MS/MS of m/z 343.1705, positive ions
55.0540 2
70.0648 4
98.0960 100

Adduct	[M+H]+
Formula	C17H22N6S
Fragments	98.0960 C6H12N+; 70.0648 C4H8N+
Smiles	CN(C)c1cccc(-c2nn3c(CN4CCCCC4)nnc3s2)c1
Instrument	Orbitrap ID-X
Collision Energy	NCE 60%
